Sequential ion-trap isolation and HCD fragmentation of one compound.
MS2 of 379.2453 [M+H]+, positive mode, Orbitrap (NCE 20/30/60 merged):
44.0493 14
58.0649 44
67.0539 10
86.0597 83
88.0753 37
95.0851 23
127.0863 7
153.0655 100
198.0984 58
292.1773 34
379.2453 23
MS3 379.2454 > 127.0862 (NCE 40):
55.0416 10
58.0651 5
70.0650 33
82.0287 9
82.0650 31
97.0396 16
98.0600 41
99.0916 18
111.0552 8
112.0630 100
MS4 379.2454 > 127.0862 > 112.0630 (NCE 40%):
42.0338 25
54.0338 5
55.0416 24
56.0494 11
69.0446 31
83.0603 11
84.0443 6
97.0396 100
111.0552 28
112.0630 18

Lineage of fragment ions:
C18H31N6O3+ -(C12H20N4O2)-> C6H11N2O+ -(CH3)-> C5H8N2O+
Question: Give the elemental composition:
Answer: C18H30N6O3
Question: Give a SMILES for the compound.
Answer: CN(C)C(=O)Cn1cc(C(=O)NCC2(N3CCOCC3)CCCCC2)nn1
